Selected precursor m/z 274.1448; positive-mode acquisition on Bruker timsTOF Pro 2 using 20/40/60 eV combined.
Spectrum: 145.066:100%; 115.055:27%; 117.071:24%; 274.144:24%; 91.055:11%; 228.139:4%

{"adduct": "[M+H]+", "precursor_ion": "C16H20NO3+", "formula": "C16H19NO3", "rdbe": "8", "smiles": "CC1(C(=O)O)CCN(C(=O)c2ccc3c(c2)CCC3)C1", "name": "1-(2,3-dihydro-1H-indene-5-carbonyl)-3-methylpyrrolidine-3-carboxylic acid"}
